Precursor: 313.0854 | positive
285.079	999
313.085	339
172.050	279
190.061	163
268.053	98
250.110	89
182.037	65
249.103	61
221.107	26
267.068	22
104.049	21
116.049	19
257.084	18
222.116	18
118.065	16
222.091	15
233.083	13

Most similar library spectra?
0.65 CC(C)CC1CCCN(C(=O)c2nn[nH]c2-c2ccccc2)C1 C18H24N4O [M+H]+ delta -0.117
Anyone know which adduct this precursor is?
[M+H]+
Q: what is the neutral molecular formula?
C16H13ClN4O
Fragment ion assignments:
172.050 C9H6N3O+
What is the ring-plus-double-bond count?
12
Canonical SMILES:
Cc1ccc(NC(=O)c2n[nH]nc2-c2ccccc2)cc1Cl
MS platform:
Orbitrap ID-X
CE:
15% (normalized)
